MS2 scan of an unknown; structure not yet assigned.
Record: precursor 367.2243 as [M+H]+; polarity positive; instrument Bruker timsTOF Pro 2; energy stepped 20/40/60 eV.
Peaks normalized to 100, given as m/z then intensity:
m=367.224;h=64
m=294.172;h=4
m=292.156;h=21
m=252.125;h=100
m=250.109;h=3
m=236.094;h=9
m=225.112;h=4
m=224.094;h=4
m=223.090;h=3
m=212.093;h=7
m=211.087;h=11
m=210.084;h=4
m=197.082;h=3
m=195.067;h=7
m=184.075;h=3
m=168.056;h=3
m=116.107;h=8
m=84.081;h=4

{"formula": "C20H26N6O", "groups": "methoxy; tertiary amine; benzene ring; piperazine; imidazole; pyrimidine", "name": "6-[(3R,5S)-4-(2-methoxyethyl)-3,5-dimethylpiperazin-1-yl]-9-phenyl-9H-purine", "smiles": "COCCN1C(C)CN(c2ncnc3c2ncn3-c2ccccc2)CC1C"}
